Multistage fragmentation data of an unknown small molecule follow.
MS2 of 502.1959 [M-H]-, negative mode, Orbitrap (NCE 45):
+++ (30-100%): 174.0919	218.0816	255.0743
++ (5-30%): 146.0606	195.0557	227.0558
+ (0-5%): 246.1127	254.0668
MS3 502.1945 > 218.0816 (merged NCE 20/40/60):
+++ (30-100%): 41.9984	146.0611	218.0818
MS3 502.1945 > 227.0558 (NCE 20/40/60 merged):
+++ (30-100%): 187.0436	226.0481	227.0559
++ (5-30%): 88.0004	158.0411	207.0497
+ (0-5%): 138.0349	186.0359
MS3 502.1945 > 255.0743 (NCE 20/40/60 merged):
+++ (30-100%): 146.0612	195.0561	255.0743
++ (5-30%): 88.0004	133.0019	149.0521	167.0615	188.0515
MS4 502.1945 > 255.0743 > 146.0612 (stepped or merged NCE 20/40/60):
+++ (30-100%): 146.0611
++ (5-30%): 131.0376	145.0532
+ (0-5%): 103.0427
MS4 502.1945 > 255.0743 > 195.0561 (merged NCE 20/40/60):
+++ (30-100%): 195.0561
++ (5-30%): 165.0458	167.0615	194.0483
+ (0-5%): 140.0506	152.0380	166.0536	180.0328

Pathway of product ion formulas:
C26H27F3N3O4- -(C14H15F3N2O)-> C12H12NO3-
Question: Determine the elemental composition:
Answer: C26H28F3N3O4
Question: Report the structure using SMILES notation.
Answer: CCCC(Oc1cc(C)c(-n2cc(C(F)(F)F)cn2)c(C)c1)c1ccc(C(=O)NCCC(=O)O)cc1
Question: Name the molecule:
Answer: glucagon receptor antagonists-4
